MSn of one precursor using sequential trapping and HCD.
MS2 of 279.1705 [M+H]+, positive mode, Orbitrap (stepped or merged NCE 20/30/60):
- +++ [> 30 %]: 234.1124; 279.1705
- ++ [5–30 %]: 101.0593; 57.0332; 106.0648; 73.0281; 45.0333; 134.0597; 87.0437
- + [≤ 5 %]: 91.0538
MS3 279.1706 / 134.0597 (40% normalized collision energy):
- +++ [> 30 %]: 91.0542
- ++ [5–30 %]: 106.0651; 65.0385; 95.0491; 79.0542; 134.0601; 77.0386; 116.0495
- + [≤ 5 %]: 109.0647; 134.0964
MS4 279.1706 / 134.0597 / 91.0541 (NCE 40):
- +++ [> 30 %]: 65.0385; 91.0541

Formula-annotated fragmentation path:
C15H23N2O3+, minus C7H15NO2 gives C8H8NO+, minus CHNO gives C7H7+
Q: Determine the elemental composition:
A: C15H22N2O3
Q: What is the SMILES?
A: CCNCc1ccccc1NC(=O)C1OCCOC1C
